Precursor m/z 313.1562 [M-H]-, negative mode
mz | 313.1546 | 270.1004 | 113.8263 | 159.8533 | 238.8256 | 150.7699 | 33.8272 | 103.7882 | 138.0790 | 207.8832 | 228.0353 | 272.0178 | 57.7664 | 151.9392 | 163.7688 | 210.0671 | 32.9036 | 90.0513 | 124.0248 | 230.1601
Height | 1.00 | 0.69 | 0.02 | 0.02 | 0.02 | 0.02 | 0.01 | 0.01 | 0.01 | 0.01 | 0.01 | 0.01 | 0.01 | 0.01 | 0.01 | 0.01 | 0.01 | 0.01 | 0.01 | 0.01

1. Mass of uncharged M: 314.1630
2. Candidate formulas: C18H22N2O3 (+1.4 ppm), C12H28Cl2N4O (-1.7 ppm), C15H29ClF2S (-3.8 ppm), C15H26N2O3S (-9.3 ppm), C14H18N8O (+9.9 ppm); 36 CHNOPSFCl formulas within 10 ppm
3. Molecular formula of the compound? C18H22N2O3
4. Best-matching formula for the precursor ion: C18H21N2O3-
5. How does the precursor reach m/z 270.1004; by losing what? C3H7
6. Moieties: amide; benzene ring; pyridine
7. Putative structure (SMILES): CCCc1cc(C(=O)Nc2ccc(OC(C)C)cc2)cc(=O)[nH]1
8. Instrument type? Bruker timsTOF Pro 2
9. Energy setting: 20 eV
10. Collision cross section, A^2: 197.9
